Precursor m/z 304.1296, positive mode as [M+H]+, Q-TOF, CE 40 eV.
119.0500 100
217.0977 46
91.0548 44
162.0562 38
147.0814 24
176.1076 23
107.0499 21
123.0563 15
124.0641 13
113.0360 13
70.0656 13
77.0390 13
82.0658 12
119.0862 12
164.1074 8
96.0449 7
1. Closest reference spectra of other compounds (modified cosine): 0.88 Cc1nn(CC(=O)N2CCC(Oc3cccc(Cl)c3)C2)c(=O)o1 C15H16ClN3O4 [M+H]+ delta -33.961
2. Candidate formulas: C15H17N3O4 (+1.4 ppm), C8H14F5N7 (-2.5 ppm), C18H16F3N (-3.8 ppm), C14H20F2NO2P (+7.8 ppm); 37 CHNOPSFCl formulas within 10 ppm
3. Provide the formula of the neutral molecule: C15H17N3O4
4. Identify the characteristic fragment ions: 77.0390 = phenyl; 70.0656 = pyrrolinium (proline/pyrrolidine immonium)
5. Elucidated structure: C1(Oc2ccccc2)CCN(C(=O)Cn2nc(C)oc2=O)C1
